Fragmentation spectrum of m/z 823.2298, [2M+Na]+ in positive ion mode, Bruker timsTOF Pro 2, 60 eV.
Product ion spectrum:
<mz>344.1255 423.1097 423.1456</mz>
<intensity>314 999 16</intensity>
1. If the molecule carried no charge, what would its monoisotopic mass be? 400.1205
2. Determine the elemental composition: C19H20N4O4S
3. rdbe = 12
